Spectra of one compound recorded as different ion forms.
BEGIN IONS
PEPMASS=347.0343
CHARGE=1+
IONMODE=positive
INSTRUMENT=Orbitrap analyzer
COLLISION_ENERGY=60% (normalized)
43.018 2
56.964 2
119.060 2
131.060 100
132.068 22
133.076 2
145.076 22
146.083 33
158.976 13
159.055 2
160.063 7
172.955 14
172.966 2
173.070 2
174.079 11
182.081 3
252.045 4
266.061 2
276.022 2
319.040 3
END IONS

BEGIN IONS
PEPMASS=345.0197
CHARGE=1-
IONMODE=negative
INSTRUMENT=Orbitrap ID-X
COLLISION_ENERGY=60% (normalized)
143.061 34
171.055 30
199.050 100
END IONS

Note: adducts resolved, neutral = 346.0270 from 347.0343 as [M+H]+; 346.0270 from 345.0197 as [M-H]-.
- what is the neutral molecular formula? C17H12Cl2N2O2
- Exercise: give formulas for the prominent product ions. from the [M+H]+ precursor, 172.955 C7H3Cl2O+, 146.083 C9H10N2+, 145.076 C9H9N2+, 132.068 C8H8N2+, 131.060 C8H7N2+
- Annotated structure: O=C(COc1nc2ccccc2nc1C)c1ccc(Cl)c(Cl)c1
